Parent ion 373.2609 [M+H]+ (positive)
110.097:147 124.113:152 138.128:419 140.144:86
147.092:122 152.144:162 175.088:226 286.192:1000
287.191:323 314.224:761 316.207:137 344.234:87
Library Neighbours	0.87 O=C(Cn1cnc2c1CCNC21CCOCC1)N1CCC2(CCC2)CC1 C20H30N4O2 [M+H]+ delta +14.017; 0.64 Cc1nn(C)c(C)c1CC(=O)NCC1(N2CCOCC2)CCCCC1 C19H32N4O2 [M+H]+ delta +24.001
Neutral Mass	372.2525
Formula	C21H32N4O2
Groups	amide; secondary amine; piperidine; imidazole
Smiles	O=C(Cn1cnc2c1CCNC21CCOCC1)N1CCC(C2CCC2)CC1
Instrument	Bruker timsTOF Pro 2
Collision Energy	60 eV
Ccs	201.2
